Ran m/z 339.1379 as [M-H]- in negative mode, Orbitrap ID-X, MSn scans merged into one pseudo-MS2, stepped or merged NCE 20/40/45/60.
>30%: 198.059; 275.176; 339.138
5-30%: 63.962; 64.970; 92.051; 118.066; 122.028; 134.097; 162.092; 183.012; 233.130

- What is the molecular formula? C16H24N2O4S
- Annotation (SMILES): CC(C)NS(=O)(=O)c1ccc(C(=O)N2CCC(C)C(O)C2)cc1
- What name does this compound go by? 4-(3-hydroxy-4-methylpiperidine-1-carbonyl)-N-(propan-2-yl)benzene-1-sulfonamide
